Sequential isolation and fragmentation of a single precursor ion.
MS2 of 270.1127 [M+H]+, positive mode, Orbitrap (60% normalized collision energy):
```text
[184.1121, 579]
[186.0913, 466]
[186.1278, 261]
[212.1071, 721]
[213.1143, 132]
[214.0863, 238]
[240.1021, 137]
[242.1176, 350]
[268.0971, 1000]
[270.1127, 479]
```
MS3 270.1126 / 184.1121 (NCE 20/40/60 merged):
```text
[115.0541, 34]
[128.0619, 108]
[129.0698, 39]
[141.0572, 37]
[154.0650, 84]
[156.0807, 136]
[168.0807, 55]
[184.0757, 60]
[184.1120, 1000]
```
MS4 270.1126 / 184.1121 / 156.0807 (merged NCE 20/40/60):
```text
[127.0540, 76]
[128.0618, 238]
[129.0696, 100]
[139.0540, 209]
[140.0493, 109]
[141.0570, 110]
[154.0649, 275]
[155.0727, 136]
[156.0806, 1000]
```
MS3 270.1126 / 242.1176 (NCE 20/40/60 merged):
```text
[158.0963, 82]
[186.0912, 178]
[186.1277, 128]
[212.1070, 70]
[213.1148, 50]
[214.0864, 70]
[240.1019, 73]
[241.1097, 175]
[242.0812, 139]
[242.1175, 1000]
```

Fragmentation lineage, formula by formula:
C16H16NO3+, minus C3H2O3 gives C13H14N+, minus C2H4 gives C11H10N+
C16H16NO3+, minus CO gives C15H16NO2+
Q: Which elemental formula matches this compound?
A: C16H15NO3
Q: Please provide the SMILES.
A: N12CCCc3cc4cc(C=O)c(=O)oc4c(c31)CCC2
